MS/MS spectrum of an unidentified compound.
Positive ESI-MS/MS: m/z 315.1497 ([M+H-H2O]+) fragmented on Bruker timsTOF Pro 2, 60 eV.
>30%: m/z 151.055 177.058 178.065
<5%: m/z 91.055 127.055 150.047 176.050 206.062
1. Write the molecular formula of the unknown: C21H20N2O2
2. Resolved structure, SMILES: N#Cc1ccccc1-c1ccccc1C(=O)N1CCC(O)(C2CC2)C1
